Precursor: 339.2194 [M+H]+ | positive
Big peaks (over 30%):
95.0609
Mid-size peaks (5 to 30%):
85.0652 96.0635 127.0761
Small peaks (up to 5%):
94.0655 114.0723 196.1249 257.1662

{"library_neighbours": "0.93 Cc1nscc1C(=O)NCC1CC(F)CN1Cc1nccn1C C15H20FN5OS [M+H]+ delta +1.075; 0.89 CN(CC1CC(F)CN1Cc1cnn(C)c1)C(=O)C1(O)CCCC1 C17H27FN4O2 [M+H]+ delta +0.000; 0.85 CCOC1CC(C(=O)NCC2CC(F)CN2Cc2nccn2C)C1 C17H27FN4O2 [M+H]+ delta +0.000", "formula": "C17H27FN4O2", "rdbe": "6", "smiles": "COCCC1(C(=O)NCC2CC(F)CN2Cc2nccn2C)CC1", "instrument": "Bruker timsTOF Pro 2", "collision_energy": "40 eV", "ccs": "175.4"}
